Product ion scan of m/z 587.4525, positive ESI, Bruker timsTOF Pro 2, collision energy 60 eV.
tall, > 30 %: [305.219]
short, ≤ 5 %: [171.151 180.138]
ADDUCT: [2M+Na]+
FORMULA: C16H30N2O2
FRAGMENTS: 305.219 C16H30N2NaO2+
SMILES: CC(CCO)C1(CNC(=O)NC2CCCCC2)CCC1
